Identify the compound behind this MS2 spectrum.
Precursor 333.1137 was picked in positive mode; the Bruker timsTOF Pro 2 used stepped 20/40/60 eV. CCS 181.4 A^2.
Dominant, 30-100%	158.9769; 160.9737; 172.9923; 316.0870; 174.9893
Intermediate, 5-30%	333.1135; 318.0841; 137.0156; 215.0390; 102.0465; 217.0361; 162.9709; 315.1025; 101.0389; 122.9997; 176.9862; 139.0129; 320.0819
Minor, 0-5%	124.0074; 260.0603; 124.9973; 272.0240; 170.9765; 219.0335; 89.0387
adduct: [M+H]+
formula: C15H22Cl2N2O2
smiles: CCC(CC)(C(=O)NCC(O)CN)c1ccc(Cl)c(Cl)c1
